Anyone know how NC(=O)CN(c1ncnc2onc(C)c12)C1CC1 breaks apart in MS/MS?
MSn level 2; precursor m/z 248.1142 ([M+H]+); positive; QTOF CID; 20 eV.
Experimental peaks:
# m/z (Th)	Abundance	Ion
203.0935	100	C10H11N4O+
220.0834	58	C9H10N5O2+
231.0881	37	C11H11N4O2+
248.1148	37	C11H14N5O2+
162.0670	32
163.0631	16	C7H7N4O+
190.0845	12
124.0510	11
191.0931	11	C9H11N4O+
189.0775	10	C9H9N4O+
207.0863	9
176.0828	9
175.0634	9	C8H7N4O+
189.0412	8	C8H5N4O2+
152.0465	7
148.0512	6	C7H6N3O+
CCS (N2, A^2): 152.1
